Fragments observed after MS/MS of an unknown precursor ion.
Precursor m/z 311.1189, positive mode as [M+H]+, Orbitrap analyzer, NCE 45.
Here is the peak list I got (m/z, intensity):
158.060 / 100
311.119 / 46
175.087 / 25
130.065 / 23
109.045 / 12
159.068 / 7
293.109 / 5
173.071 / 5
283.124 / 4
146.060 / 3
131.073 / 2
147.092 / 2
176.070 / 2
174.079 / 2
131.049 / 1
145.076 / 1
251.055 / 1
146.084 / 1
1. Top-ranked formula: C18H15FN2O2
2. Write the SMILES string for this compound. O=C(Cc1ccc(F)cc1)NCc1ccc(-c2ccoc2)nc1
